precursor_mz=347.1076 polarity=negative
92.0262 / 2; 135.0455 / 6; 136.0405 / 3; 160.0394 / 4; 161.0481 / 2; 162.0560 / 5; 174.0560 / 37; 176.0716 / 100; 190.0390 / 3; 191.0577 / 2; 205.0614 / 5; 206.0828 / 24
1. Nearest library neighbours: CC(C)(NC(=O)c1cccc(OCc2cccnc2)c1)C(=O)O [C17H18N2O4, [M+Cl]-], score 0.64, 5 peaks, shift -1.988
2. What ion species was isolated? [M-H]-
3. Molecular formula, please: C17H20N2O4S
4. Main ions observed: 206.0828 C11H12NO3-, 205.0614 C10H9N2O3-, 176.0716 C10H10NO2-, 174.0560 C10H8NO2-, 135.0455 C8H7O2-
5. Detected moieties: amide; methoxy; benzene ring; thiophene
6. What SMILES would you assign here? c1ccsc1COc1cccc(C(=O)NC(C)(COC)C(N)=O)c1
7. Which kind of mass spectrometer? Bruker timsTOF Pro 2
8. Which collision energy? 40 eV
9. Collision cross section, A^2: 187.6
